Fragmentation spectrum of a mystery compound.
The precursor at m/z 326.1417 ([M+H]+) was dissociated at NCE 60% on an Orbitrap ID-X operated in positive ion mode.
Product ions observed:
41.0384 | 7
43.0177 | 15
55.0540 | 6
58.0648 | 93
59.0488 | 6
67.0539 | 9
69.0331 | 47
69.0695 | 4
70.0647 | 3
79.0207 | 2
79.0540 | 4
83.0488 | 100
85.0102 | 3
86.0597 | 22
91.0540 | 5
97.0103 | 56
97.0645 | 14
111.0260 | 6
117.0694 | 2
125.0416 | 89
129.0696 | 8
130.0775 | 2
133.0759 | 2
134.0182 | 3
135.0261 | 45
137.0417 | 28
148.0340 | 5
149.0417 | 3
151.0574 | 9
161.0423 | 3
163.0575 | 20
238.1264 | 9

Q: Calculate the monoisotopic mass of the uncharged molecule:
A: 325.1348
Q: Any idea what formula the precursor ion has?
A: C16H24NO4S+
Q: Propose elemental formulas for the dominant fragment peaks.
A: 125.0416 C7H9S+; 97.0103 C5H5S+; 83.0488 C5H7O+; 69.0331 C4H5O+; 58.0648 C3H8N+
Q: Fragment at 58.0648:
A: C3H8N+
Q: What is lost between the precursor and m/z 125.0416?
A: C9H15NO4
Q: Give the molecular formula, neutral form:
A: C16H23NO4S
Q: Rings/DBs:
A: 6
Q: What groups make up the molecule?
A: ester; amide; thiophene
Q: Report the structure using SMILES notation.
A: CC(=O)OC(C)(C)C(=O)NCC1(c2ccsc2)CCOCC1
